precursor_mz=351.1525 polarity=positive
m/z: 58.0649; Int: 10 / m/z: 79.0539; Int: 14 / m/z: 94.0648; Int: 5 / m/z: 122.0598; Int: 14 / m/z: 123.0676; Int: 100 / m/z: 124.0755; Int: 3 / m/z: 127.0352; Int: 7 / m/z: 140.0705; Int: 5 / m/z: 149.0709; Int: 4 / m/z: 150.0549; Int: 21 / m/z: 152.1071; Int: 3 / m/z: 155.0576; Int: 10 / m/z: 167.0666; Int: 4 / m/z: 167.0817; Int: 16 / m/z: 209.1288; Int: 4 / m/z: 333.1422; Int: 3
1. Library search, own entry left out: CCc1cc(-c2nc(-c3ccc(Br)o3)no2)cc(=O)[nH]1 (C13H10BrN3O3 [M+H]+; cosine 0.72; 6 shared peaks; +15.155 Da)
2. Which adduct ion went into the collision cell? [M+H]+
3. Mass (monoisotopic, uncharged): 350.1442
4. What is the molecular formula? C18H20F2N2O3
5. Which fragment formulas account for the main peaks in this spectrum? 167.0817 C8H11N2O2+; 150.0549 C8H8NO2+; 123.0676 C7H9NO+
6. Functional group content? amide; alcohol; benzene ring; pyridine; aryl fluoride
7. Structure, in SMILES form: CCc1cc(C(=O)NC(CC)C(O)c2c(F)cccc2F)cc(=O)[nH]1
8. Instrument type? Orbitrap ID-X
9. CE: 45% (normalized)
